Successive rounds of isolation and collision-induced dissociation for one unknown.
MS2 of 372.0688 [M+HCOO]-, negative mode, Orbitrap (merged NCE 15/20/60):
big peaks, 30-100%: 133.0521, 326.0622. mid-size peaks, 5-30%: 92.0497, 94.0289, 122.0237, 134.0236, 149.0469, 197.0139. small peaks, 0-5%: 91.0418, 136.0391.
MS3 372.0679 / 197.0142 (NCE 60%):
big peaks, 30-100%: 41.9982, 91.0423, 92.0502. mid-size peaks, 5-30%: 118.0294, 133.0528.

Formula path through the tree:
C14H18N3O5S2-, minus C6H11N2O2S gives C8H7NO3S-
Question: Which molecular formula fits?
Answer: C13H17N3O3S2
Question: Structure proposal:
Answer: CCSC1=NCCN1S(=O)(=O)c1ccc(NC(C)=O)cc1
